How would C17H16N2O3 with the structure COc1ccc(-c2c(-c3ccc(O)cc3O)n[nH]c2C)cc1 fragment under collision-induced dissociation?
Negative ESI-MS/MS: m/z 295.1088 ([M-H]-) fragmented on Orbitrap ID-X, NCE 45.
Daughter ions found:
Low [<5%]:
197.071	212.094	223.077	295.107
Mid [5-30%]:
237.055	251.074	252.089
High [>30%]:
279.076	280.084
